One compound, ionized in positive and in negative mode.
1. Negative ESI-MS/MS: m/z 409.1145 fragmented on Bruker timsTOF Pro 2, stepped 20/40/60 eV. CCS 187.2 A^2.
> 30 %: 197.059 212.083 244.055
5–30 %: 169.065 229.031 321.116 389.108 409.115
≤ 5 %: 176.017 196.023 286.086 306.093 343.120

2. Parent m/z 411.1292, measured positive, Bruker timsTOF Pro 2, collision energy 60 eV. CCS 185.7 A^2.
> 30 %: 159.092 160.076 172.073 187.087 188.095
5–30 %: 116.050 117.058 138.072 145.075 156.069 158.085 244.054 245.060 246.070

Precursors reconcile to 410.1218 from 409.1145 as [M-H]-; 410.1219 from 411.1292 as [M+H]+.
Which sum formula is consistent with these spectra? C21H19FN4O2S
Which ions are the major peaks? from the [M+H]+ precursor, 246.070 C12H12N3OS+, 244.054 C12H10N3OS+, 138.072 C8H9FN+
Structure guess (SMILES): COc1ccc2c(C)cc3nnc(SC(C)C(=O)Nc4ccccc4F)n3c2c1
